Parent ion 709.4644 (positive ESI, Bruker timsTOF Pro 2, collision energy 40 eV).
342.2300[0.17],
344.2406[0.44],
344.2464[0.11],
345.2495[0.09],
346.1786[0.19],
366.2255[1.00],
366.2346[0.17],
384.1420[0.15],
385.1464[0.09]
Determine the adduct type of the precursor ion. [2M+Na]+
Which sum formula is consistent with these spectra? C19H29N5O
Exercise: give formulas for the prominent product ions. 366.2255 C19H29N5NaO+; 342.2300 C19H28N5O+
